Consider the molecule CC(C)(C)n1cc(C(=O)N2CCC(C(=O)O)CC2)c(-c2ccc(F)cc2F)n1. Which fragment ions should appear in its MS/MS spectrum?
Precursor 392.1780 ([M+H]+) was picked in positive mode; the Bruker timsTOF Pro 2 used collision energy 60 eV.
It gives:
M/Z	84.0815	112.0765	151.0362	152.0319	164.0313	180.0263	207.0369
Height	2.2	3.8	6.7	11.7	2.2	27.2	100.0
label	C5H10N+	C6H10NO+	-	-	C9H4F2N+	-	C10H5F2N2O+
